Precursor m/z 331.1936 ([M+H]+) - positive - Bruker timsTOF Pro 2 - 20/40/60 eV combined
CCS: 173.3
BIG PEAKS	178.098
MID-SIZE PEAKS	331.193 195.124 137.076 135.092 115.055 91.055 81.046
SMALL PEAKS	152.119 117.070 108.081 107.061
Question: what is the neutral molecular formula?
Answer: C18H23FN4O
Question: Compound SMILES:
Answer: c1cc(C(C)NC(=O)N2CCC(c3c[nH]cn3)CC2)cc(F)c1C
Question: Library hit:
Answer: N-[(1R)-1-(3-fluoro-4-methylphenyl)ethyl]-4-(1H-imidazol-4-yl)piperidine-1-carboxamide
